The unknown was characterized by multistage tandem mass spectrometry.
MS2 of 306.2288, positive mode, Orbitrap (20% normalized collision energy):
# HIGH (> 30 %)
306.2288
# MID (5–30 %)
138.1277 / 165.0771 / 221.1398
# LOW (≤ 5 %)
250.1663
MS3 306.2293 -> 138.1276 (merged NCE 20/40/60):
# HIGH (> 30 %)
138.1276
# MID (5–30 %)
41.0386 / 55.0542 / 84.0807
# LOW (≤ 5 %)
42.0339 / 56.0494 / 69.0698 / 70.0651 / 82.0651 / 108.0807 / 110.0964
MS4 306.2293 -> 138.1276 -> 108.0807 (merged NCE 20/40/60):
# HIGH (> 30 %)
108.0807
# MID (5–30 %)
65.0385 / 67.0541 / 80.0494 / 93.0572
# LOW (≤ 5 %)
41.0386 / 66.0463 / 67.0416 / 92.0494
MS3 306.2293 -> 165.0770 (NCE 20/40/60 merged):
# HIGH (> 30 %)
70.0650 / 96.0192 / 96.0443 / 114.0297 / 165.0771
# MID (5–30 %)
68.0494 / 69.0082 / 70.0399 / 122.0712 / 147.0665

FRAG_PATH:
C16H28N5O+ -(C7H12N4O)-> C9H16N+ -(C2H6)-> C7H10N+
C16H28N5O+ -(C9H19N)-> C7H9N4O+
Ionization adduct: [M+H]+
So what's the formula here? C16H27N5O
Resolved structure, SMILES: CC(C)(C)n1cnc(C(=O)NC2CC(N3CCCCC3)C2)n1
